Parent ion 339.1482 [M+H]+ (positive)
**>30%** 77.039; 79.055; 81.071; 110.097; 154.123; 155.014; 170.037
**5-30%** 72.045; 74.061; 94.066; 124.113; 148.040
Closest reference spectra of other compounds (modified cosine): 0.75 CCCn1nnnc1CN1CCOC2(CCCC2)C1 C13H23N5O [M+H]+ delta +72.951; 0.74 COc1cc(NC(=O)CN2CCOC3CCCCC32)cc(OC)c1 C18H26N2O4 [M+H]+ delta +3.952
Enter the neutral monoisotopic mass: 338.1397
Formulas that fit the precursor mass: C15H22N4O3S (-1.0 ppm), C9H21F3N4O6 (-1.2 ppm), C10H23ClN8OS (+1.5 ppm), C17H23ClN2O3 (+3.6 ppm), C17H23ClF4 (-4.5 ppm); 54 CHNOPSFCl formulas within 10 ppm
Chemical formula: C17H23ClN2O3
Contained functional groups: amide; methoxy; tertiary amine; benzene ring; morpholine; aryl chloride
Which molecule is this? N-(3-chloro-4-methoxyphenyl)-2-{6-oxa-9-azaspiro[4.5]decan-9-yl}acetamide
Which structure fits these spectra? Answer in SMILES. COc1ccc(NC(=O)CN2CCOC3(CCCC3)C2)cc1Cl
Which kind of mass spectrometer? Bruker timsTOF Pro 2
CE: 60 eV
Collision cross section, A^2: 187.3
